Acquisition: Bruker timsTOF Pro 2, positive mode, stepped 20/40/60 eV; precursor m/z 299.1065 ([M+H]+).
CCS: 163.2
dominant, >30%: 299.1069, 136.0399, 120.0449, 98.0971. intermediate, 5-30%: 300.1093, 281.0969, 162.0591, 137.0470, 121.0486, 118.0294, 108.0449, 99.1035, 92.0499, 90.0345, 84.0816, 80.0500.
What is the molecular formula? C13H18N2O4S. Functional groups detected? carboxylic acid; aniline nitrogen; sulfonamide; benzene ring; piperidine. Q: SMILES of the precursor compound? c1ccc(NS(=O)(=O)N2CCCC(C)C2)cc1C(=O)O.
